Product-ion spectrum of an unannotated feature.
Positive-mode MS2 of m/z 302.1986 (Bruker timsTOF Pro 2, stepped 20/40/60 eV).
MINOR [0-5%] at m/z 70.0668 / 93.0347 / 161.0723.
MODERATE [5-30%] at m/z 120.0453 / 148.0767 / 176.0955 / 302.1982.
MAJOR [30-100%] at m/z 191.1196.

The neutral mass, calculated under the [M+H]+ assumption, is 302.1986 - 1.0073 = 301.1913 Da.
Candidates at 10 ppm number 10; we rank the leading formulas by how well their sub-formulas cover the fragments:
C13H24FN5O2 -0.3 ppm, 100%
C16H23N5O +3.5 ppm, 100%
C8H25ClFN9 +2.6 ppm, 92%
Equal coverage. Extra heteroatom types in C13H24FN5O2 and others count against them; C16H23N5O stands (+3.5 ppm, RDBE 8).
Assign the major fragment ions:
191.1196 C11H15N2O+, loss of C5H9N3
148.0767 C9H10NO+, loss of C7H14N4
120.0453 C7H6NO+, loss of C9H18N4
70.0668 C4H8N+, loss of C12H16N4O
Proposed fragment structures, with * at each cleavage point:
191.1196 *CN1CCN(c2ccc(O)cc2)CC1
Solution: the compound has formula C16H23N5O and SMILES CCc1nnc(CN2CCN(c3ccc(O)cc3)CC2)n1C.
